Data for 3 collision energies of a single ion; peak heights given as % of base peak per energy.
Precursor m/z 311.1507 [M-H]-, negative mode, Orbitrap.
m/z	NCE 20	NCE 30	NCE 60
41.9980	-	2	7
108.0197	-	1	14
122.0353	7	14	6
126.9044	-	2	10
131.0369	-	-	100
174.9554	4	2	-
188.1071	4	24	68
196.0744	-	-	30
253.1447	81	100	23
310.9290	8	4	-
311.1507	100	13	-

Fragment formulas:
253.1447 C15H17N4-, 188.1071 C12H14NO-, 122.0353 C5H4N3O-, 108.0197 C4H2N3O-
Proposed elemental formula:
C17H20N4O2
Elucidated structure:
CC(C)Cn1ccc2c(OCC(=O)Nc3ccn[nH]3)cccc21
